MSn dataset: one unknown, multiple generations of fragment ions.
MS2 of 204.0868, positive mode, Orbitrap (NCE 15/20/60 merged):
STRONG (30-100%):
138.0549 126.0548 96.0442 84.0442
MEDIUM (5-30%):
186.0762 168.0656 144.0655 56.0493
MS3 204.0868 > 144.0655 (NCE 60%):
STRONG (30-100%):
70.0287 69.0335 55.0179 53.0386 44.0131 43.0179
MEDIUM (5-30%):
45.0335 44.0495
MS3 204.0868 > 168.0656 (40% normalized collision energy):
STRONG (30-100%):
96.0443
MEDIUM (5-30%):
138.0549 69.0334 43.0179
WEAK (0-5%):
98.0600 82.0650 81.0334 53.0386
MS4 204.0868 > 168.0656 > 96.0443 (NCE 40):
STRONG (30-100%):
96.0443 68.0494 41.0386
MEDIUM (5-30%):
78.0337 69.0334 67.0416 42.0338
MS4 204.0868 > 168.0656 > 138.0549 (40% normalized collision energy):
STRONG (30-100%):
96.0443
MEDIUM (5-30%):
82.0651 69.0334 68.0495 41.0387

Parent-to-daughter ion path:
C8H14NO5+ -(C2H4O2)-> C6H10NO3+
C8H14NO5+ -(H4O2)-> C8H10NO3+ -(C3H4O2)-> C5H6NO+
C8H14NO5+ -(H4O2)-> C8H10NO3+ -(CH2O)-> C7H8NO2+
Which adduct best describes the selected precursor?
[M+H-H2O]+
What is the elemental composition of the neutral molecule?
C8H15NO6
Suggested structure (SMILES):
CC(=O)NC1C(O)OC(CO)C(O)C1O
